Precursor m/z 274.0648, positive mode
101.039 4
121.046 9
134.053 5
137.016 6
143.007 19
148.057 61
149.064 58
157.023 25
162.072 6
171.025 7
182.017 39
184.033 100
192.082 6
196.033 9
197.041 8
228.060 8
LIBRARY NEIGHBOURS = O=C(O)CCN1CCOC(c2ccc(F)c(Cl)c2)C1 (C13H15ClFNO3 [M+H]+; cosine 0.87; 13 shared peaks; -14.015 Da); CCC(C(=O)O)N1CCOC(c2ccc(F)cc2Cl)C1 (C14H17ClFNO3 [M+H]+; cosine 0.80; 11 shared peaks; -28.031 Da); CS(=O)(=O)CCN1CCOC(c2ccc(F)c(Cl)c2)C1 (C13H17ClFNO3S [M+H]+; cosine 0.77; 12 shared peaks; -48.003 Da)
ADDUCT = [M+H]+
NEUTRAL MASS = 273.0568
FORMULA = C12H13ClFNO3
SMILES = O=C(O)CN1CCOC(c2ccc(F)c(Cl)c2)C1
INSTRUMENT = Bruker timsTOF Pro 2
COLLISION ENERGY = 40 eV
CCS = 164.1
